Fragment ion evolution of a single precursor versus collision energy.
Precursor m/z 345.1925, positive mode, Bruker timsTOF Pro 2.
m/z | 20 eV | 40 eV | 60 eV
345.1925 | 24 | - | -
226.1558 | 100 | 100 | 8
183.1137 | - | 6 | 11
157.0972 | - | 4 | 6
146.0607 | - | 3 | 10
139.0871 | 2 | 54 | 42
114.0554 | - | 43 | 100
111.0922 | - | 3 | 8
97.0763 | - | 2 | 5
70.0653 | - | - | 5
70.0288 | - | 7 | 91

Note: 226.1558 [C11H20N3O2+] is the top peak at low CE, replaced by 114.0554 [C5H8NO2+] once the energy is high.
State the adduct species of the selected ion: [M+H]+. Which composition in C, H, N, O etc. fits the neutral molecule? C18H24N4O3. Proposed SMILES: CC(c1nc2ccccc2o1)N1CCN(C(=O)N2CCOCC2)CC1.
